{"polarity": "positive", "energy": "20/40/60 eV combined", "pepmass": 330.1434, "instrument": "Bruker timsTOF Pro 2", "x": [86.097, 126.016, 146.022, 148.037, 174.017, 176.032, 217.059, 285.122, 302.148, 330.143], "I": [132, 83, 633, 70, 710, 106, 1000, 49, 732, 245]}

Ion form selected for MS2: [M+H]+
Deduce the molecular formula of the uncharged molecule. C15H18F3N3O2
What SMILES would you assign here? CC(C)CC1C(=O)NCCN1C(=O)c1cncc(C(F)(F)F)c1
